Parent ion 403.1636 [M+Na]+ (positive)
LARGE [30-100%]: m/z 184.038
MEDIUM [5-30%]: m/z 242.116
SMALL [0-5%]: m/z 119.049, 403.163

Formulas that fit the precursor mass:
C22H24N2O4 (+2.0 ppm), C16H25N6O3P (+4.7 ppm), C22H24F4O (-5.1 ppm), C14H29Cl2F3N4 (+5.9 ppm); 83 CHNOPSFCl formulas within 10 ppm
So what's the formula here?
C22H24N2O4
Structure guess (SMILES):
O=C(OCc1cccc(C(=O)N2CCCCC2)c1)c1cc2c([nH]c1=O)CCC2
Record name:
[3-(piperidine-1-carbonyl)phenyl]methyl 2-oxo-1H,2H,5H,6H,7H-cyclopenta[b]pyridine-3-carboxylate
Which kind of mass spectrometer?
Bruker timsTOF Pro 2
Which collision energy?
40 eV
Collision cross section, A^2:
198.6
